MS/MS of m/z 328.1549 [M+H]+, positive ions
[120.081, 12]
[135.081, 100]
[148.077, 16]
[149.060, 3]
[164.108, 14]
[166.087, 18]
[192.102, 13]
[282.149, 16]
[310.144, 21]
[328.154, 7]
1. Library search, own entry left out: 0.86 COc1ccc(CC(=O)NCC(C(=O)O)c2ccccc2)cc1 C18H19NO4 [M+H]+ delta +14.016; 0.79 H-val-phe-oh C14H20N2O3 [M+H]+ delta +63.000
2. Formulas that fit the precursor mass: C10H23FN5O4P (+1.4 ppm), C19H21NO4 (+1.7 ppm), C17H18FN5O (-5.9 ppm), C12H26FN3O2S2 (+7.9 ppm), C15H17N7O2 (+9.9 ppm); 39 CHNOPSFCl formulas within 10 ppm
3. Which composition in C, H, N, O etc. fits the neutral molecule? C19H21NO4
4. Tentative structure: COc1ccc(C(C)C(=O)NCC(C(=O)O)c2ccccc2)cc1
5. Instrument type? Bruker timsTOF Pro 2
6. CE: 20 eV
7. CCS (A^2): 173.9
